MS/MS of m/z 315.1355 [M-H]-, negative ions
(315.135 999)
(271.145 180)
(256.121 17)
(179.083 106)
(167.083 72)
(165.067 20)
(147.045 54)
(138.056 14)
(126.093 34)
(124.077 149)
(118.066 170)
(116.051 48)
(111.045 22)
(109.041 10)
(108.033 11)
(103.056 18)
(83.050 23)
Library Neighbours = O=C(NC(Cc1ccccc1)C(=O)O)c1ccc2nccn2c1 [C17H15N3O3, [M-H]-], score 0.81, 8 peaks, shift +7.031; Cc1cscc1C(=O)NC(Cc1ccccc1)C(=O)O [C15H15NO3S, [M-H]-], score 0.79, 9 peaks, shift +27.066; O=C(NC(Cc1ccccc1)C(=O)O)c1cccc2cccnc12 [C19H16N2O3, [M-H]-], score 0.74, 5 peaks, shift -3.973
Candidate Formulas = C17H20N2O4 (+1.5 ppm), C9H24N4O6S (+3.5 ppm), C11H22F2N2O6 (-5.7 ppm), C7H22Cl2N10 (+6.9 ppm), C10H25FN4O2S2 (+7.8 ppm); 47 CHNOPSFCl formulas within 10 ppm
Formula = C17H20N2O4
Fragments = 271.145 C16H19N2O2-, 179.083 C9H11N2O2-, 167.083 C8H11N2O2-, 147.045 C9H7O2-, 126.093 C7H12NO-, 124.077 C7H10NO-, 118.066 C8H8N-, 116.051 C8H6N-
Smiles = Cc1noc(C(C)C)c1C(=O)NC(Cc1ccccc1)C(=O)O
Instrument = Bruker timsTOF Pro 2
Collision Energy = stepped 20/40/60 eV
Ccs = 174.1
